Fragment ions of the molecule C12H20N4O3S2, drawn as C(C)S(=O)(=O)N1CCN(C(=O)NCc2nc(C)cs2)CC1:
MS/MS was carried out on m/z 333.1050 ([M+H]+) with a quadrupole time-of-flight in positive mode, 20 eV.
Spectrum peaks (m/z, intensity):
> 30 %: 179.086,155.028
5–30 %: 333.103,179.095,112.023
≤ 5 %: 175.025
